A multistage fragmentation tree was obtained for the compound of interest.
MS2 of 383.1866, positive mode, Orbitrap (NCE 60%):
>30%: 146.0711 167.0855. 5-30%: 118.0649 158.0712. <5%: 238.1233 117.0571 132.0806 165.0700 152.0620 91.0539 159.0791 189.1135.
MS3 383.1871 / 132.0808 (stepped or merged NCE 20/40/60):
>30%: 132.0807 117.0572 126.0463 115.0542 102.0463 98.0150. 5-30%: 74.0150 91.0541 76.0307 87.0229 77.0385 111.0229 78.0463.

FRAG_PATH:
C24H23N4O+, minus C15H13N3O gives C9H10N+
Q: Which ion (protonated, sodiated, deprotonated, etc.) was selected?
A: [M+H]+
Q: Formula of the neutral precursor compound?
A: C24H22N4O
Q: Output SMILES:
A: O=C(NCCn1cc(-c2cccnc2)cn1)C(c1ccccc1)c1ccccc1
Q: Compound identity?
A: 2,2-diphenyl-N-{2-[4-(pyridin-3-yl)-1H-pyrazol-1-yl]ethyl}acetamide
